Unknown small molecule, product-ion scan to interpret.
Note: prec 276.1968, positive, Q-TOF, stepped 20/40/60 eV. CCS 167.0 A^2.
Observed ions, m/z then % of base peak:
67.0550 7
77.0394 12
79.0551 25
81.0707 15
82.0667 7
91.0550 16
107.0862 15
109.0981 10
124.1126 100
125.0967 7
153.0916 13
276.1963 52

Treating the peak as [M+H-H2O]+ leaves a neutral of 276.1968 + 17.0033 = 293.2001 Da.
For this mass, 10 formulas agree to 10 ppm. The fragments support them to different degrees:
C17H27NO3 +3.4 ppm, 93%
C11H28N5O2P +6.9 ppm, 74%
C10H24FN7O2 +8.7 ppm, 74%
Most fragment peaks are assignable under C17H27NO3, so it is kept (+3.4 ppm, RDBE 5).
The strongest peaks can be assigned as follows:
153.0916 C9H13O2+, loss of C8H13N
124.1126 C8H14N+, loss of C9H12O2
107.0862 C8H11+, loss of C9H15NO2
91.0550 C7H7+, loss of C10H19NO2
81.0707 C6H9+, loss of C11H17NO2
79.0551 C6H7+, loss of C11H19NO2
77.0394 C6H5+, loss of C11H21NO2
Bond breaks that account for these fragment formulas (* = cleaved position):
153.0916 *C(=O)C1CCOC2(CCC2)C1
124.1126 *NCC(*)(C1CC1)C1CC1
107.0862 *CC(*)(C1CC1)C1CC1
91.0550 *C(*)(C1CC1)C1CC1
So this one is N-(2,2-dicyclopropyl-2-hydroxyethyl)-5-oxaspiro[3.5]nonane-8-carboxamide, C17H27NO3, with SMILES O=C(NCC(O)(C1CC1)C1CC1)C1CCOC2(CCC2)C1.
